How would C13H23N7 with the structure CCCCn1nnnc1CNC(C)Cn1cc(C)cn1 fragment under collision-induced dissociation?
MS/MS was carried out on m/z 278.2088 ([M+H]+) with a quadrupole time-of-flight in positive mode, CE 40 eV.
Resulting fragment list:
strong (>30%): 70.066 [C4H8N+] 83.061 [C4H7N2+] 95.061 [C5H7N2+] 123.092 [C7H11N2+] 152.119 [C8H14N3+]
weak (<5%): 71.036 [CH3N4+] 81.046 [C4H5N2+] 121.076 [C7H9N2+]
Ion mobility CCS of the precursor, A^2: 169.1
